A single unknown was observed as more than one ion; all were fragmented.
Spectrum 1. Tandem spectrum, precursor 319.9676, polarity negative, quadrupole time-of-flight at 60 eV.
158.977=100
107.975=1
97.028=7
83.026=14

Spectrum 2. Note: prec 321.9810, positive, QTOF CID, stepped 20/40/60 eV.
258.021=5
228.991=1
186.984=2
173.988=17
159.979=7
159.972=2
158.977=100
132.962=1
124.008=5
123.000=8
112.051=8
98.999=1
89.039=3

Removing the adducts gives 320.9749 from 319.9676 as [M-H]-; 320.9737 from 321.9810 as [M+H]+.
Formula	C10H9Cl2N3O3S
Fragments	from the [M-H]- precursor, 158.977 C7H5Cl2-; 83.026 C3H3N2O-
Smiles	Cc1nc(NS(=O)(=O)Cc2ccc(Cl)cc2Cl)no1
Name	1-(2,4-dichlorophenyl)-N-(5-methyl-1,2,4-oxadiazol-3-yl)methanesulfonamide
